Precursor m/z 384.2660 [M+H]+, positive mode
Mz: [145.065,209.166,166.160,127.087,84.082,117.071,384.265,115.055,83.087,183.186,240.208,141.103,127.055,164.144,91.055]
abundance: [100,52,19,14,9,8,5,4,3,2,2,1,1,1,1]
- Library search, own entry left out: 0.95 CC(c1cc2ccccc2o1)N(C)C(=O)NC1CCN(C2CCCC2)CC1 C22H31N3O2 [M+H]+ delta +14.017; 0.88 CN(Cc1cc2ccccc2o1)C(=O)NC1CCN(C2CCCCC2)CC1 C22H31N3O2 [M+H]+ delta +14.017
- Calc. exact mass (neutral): 383.2573
- Neutral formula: C23H33N3O2
- Which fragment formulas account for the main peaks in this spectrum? 209.166 C12H21N2O+, 166.160 C11H20N+, 145.065 C10H9O+, 127.087 C6H11N2O+, 117.071 C9H9+, 115.055 C9H7+, 84.082 C5H10N+
- Indicative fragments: 84.082 = tetrahydropyridinium (piperidine type)
- Deduced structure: CC(c1cc2ccccc2o1)N(C)C(=O)NC1CCN(C2CCCCC2)CC1
- Which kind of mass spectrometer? Bruker timsTOF Pro 2
- Energy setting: 40 eV
- Collision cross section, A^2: 196.0
